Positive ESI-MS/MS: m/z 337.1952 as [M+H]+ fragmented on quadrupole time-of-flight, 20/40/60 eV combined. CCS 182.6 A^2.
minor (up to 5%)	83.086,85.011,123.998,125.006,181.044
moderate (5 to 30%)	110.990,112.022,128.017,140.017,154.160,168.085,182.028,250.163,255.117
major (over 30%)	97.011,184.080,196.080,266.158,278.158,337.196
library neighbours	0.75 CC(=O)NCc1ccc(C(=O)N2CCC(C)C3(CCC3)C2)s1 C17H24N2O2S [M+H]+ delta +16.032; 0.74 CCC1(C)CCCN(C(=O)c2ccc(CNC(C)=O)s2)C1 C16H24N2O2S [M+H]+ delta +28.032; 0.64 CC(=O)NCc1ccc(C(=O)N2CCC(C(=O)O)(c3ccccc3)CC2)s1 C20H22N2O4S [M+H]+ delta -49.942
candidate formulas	C18H28N2O2S (+2.3 ppm), C15H27ClF2N4 (-3.9 ppm), C10H24F4N6O2 (-5.2 ppm); 32 CHNOPSFCl formulas within 10 ppm
formula	C18H28N2O2S
fragments	278.158 C16H24NOS+; 266.158 C15H24NOS+; 255.117 C12H19N2O2S+; 196.080 C10H14NOS+; 184.080 C9H14NOS+; 154.160 C10H20N+; 140.017 C6H6NOS+; 97.011 C5H5S+
groups	amide, thiophene
smiles	CC(=O)NCc1ccc(C(=O)N(CC(C)C)C2CCCCC2)s1
